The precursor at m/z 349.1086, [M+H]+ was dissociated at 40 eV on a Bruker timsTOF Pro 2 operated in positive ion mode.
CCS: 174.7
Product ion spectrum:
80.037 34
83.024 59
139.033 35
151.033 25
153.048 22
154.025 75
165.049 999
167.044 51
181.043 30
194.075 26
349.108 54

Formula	C14H16N6O3S
Smiles	Cc1cn2c(CN(C)C(=O)c3c([N+](=O)[O-])cnn3C)c(C)nc2s1
Name	N-({2,6-dimethylimidazo[2,1-b][1,3]thiazol-5-yl}methyl)-N,1-dimethyl-4-nitro-1H-pyrazole-5-carboxamide
